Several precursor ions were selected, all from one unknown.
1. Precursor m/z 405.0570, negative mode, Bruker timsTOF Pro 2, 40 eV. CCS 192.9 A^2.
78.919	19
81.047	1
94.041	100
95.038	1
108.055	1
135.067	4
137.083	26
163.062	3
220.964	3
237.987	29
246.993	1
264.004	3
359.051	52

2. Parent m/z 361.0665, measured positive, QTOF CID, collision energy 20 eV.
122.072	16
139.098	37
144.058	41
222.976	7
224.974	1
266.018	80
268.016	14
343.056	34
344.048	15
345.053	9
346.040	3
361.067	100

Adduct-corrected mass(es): 360.0588 from 405.0570 as [M+HCOO]-, 360.0592 from 361.0665 as [M+H]+.
Formula	C16H17BrN4O
Fragments	from the [M+HCOO]- precursor, 359.051 C16H16BrN4O-, 237.987 C10H9BrNO-, 137.083 C6H9N4-, 94.041 C4H4N3-, 78.919 Br-
Smiles	O=C(NCCNc1cnccn1)C1CC1c1ccc(Br)cc1
